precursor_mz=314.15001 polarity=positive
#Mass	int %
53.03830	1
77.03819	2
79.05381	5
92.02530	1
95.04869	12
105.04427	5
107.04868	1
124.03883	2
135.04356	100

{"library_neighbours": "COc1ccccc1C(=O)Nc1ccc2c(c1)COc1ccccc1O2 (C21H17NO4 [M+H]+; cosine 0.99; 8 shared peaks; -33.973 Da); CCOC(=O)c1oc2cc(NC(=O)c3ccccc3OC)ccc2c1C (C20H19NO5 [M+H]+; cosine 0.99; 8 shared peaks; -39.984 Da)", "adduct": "[M+H]+", "candidate_formulas": "C8H21FN7O3P (-0.1 ppm), C17H19N3O3 (+0.3 ppm), C9H23N5O5S (+2.4 ppm), C13H23F3NO2P (+2.8 ppm); 18 CHNOPSFCl formulas within 5 ppm", "formula": "C17H19N3O3", "precursor_ion": "C17H20N3O3+", "smiles": "COc1ccccc1C(=O)NCCCNC(=O)c1ccccn1", "name": "N-[3-(o-anisoylamino)propyl]picolinamide", "instrument": "Orbitrap ID-X", "collision_energy": "NCE 60"}
